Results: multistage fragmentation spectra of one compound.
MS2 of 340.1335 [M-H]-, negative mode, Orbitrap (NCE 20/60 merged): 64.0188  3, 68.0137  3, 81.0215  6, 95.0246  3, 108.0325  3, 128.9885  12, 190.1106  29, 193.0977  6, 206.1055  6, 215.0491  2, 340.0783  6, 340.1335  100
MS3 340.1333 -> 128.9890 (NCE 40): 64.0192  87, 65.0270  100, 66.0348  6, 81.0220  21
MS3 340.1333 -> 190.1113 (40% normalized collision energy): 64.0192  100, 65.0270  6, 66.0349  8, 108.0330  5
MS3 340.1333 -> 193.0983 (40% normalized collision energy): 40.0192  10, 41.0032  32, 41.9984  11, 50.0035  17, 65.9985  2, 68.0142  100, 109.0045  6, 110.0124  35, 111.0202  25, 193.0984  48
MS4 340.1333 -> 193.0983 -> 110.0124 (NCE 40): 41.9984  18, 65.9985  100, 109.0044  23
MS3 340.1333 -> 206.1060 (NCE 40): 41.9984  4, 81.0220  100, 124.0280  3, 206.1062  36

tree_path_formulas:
C15H22N3O4S- -(C11H19N2O2)-> C4H3NO2S-
C15H22N3O4S- -(C4H8NO3S)-> C11H14N2O-
Formula	C15H23N3O4S
Smiles	O=C(NC1CCCCC1)c1cc(S(=O)(=O)N2CCOCC2)c[nH]1
